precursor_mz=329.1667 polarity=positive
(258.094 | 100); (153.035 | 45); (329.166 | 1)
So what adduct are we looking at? [M+H]+. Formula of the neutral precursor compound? C19H21FN2O2. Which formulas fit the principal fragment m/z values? 258.094 C15H13FNO2+, 153.035 C8H6FO2+. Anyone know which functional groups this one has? amide; methoxy; tertiary amine; benzene ring; pyrrolidine; aryl fluoride. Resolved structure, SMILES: COc1ccc(C(=O)Nc2ccc(CN3CCCC3)cc2)c(F)c1. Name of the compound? 2-fluoro-4-methoxy-N-{4-[(pyrrolidin-1-yl)methyl]phenyl}benzamide. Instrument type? Bruker timsTOF Pro 2. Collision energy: 20 eV. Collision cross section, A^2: 188.0.
